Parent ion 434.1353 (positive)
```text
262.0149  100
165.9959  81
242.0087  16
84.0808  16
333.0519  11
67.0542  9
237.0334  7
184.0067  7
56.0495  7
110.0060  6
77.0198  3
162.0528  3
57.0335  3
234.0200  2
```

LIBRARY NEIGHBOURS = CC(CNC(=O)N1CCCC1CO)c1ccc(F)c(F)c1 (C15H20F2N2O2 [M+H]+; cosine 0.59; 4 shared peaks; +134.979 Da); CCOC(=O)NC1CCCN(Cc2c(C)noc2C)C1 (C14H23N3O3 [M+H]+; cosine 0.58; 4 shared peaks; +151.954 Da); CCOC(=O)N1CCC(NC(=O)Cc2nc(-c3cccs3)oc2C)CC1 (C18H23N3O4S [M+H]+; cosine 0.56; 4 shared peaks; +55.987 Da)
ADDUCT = [M+H]+
NEUTRAL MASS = 433.1283
CANDIDATE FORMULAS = C18H22F3N3O4S (-0.7 ppm), C18H26Cl2FN5S (+2.4 ppm), C13H20FN9O5S (-2.7 ppm), C13H17F6N7O3 (-3.9 ppm), C18H25FNO8P (-5.0 ppm); 114 CHNOPSFCl formulas within 5 ppm
FORMULA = C18H22F3N3O4S
FRAGMENTS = 333.0519 C13H12F3N2O3S+, 262.0149 C10H7F3NO2S+, 84.0808 C5H10N+
SMILES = CCn1c(=O)c2c(C)c(C(=O)N3CCC(O)CC3)sc2n(CCC(F)(F)F)c1=O
INSTRUMENT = Orbitrap ID-X
COLLISION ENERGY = NCE 60%
